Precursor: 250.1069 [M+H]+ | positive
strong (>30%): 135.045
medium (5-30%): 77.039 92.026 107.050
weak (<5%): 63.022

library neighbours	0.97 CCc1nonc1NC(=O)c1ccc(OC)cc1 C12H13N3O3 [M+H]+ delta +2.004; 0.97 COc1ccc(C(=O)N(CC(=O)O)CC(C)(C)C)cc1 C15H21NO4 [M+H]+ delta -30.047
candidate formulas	C13H15NO4 (-1.9 ppm), C7H16N5O3P (+2.2 ppm), C8H15F4NO3 (+3.3 ppm), C14H16FNS (+3.5 ppm), C11H14F3NO2 (+7.9 ppm); 10 CHNOPSFCl formulas within 10 ppm
formula	C13H15NO4
diagnostic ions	135.045 = methylenedioxybenzyl or methoxybenzoyl; 77.039 = phenyl
smiles	COc1ccc(C(=O)N2CCCC2C(=O)O)cc1
instrument	Bruker timsTOF Pro 2
collision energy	stepped 20/40/60 eV
ccs	152.8
